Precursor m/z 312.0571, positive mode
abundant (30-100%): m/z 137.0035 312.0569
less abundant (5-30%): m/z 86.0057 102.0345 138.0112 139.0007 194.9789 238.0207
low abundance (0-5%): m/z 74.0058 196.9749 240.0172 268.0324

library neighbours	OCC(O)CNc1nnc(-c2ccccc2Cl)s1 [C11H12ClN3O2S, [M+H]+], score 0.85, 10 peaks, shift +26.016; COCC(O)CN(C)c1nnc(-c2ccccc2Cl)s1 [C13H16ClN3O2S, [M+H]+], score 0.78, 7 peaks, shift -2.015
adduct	[M+H]+
formula	C13H14ClN3O2S
fragments	268.0324 C11H11ClN3OS+, 238.0207 C10H9ClN3S+, 194.9789 C8H4ClN2S+
groups	alcohol; benzene ring; morpholine; aryl chloride
smiles	c1(N2CCOC(CO)C2)nnc(-c2ccccc2Cl)s1
name	{4-[5-(2-chlorophenyl)-1,3,4-thiadiazol-2-yl]morpholin-2-yl}methanol
instrument	Bruker timsTOF Pro 2
collision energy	20/40/60 eV combined
ccs	167.4
